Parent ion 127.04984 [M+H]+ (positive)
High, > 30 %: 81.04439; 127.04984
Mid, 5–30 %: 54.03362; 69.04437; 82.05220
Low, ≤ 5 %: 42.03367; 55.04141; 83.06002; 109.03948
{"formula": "C5H6N2O2", "fragments": "109.03948 C5H5N2O+, 82.05220 C4H6N2+, 81.04439 C4H5N2+, 69.04437 C3H5N2+", "class": "Organic acids and derivatives > Carboxylic acids and derivatives > Amino acids, peptides, and analogues", "groups": "carboxylic acid, imidazole", "smiles": "O=C(O)Cn1ccnc1", "name": "1-Imidazoleacetic acid", "instrument": "Orbitrap ID-X, MSn scans merged into one pseudo-MS2", "collision_energy": "merged NCE 15/20/40/60"}
